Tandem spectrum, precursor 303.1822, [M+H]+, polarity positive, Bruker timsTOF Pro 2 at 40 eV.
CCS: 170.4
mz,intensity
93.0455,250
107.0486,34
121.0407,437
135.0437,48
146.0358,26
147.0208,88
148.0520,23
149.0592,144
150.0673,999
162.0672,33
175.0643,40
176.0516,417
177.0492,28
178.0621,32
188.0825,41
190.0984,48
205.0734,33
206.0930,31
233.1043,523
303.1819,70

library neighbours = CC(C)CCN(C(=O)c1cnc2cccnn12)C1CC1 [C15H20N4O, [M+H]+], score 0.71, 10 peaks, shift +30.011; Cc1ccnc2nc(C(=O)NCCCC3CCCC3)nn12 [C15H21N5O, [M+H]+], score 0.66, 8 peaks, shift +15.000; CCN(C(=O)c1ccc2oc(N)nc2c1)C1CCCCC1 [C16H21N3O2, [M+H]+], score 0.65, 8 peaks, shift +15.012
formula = C16H22N4O2
groups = amide, methoxy, imidazole
smiles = N(C(=O)c1cnc2ccc(OC)nn12)(C(CC)CC)C1CC1
name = N-cyclopropyl-6-methoxy-N-(pentan-3-yl)imidazo[1,2-b]pyridazine-3-carboxamide
